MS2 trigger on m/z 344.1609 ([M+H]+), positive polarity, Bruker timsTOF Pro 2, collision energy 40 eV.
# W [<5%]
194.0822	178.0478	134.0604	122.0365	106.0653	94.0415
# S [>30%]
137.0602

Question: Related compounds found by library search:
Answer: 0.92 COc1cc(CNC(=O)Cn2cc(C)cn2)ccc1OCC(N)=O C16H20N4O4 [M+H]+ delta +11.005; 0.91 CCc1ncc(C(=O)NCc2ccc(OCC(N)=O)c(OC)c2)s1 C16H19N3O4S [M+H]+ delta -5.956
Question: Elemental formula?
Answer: C18H21N3O4
Question: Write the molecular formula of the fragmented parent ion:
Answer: C18H22N3O4+
Question: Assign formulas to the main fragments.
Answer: 194.0822 C10H12NO3+; 137.0602 C8H9O2+; 134.0604 C8H8NO+; 106.0653 C7H8N+
Question: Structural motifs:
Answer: amide, methoxy, benzene ring
Question: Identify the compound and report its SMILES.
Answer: COc1cc(CNC(=O)c2cccn2C2CC2)ccc1OCC(N)=O
